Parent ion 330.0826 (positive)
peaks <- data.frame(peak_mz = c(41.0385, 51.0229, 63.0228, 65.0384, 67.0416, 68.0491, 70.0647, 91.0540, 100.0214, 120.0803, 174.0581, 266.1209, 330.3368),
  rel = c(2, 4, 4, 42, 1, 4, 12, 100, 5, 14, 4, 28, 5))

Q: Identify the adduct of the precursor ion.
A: [M+H]+
Q: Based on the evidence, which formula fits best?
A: C14H19NO4S2
Q: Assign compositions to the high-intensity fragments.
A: 174.0581 C7H12NO2S+; 100.0214 C4H6NS+; 91.0540 C7H7+; 70.0647 C4H8N+; 68.0491 C4H6N+; 51.0229 C4H3+
Q: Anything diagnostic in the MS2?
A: 91.0540 = benzyl/tropylium; 70.0647 = pyrrolinium (proline/pyrrolidine immonium)
Q: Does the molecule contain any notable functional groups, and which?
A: ester, methoxy, sulfonamide, thioether, benzene ring, pyrrolidine
Q: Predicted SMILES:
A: S(CC(=O)OC)C1CCN(S(=O)(=O)Cc2ccccc2)C1
Q: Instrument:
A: Orbitrap ID-X, MSn scans merged into one pseudo-MS2
Q: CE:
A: NCE 20/30/40/60 merged
